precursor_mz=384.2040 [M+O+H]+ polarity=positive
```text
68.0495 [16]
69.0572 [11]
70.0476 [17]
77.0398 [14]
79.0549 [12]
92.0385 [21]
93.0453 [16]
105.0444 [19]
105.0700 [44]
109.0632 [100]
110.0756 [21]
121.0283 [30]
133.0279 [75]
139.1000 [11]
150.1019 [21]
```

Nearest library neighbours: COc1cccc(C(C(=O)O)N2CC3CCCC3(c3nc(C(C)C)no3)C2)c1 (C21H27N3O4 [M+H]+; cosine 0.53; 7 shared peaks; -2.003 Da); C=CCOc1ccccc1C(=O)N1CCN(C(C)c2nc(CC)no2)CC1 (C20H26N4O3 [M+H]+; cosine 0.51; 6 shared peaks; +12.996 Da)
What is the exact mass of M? 367.2008
MolecularFormula: C20H25N5O2
Main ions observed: 150.1019 C8H12N3+; 133.0279 C8H5O2+; 121.0283 C7H5O2+; 109.0632 C7H9O+; 105.0700 C8H9+
Which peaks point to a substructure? 77.0398 = phenyl
What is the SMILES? C=CCOc1ccccc1C(=O)N1CCC(N(C)Cc2nccc(N)n2)C1
Which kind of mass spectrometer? Bruker timsTOF Pro 2
Energy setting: 60 eV
Collision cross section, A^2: 190.0
